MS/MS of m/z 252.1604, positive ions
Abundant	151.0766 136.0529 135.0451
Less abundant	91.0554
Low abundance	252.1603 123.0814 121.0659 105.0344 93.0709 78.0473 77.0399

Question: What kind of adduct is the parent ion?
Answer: [M+H]+
Question: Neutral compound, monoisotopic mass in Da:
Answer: 251.1521
Question: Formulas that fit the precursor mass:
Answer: C7H21N7OS (+1.2 ppm), C14H21NO3 (+3.9 ppm), C9H22ClN5O (+7.3 ppm), C8H22N5O2P (+8.0 ppm), C11H25NO3S (-9.5 ppm); 8 CHNOPSFCl formulas within 10 ppm
Question: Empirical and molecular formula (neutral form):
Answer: C14H21NO3
Question: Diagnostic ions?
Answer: 91.0554 = benzyl/tropylium; 77.0399 = phenyl
Question: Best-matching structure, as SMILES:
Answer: COc1cccc(CNC2CCOCC2)c1OC
Question: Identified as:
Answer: N-[(2,3-dimethoxyphenyl)methyl]oxan-4-amine
Question: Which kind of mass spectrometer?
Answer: Bruker timsTOF Pro 2
Question: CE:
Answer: stepped 20/40/60 eV
Question: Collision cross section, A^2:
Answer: 158.9
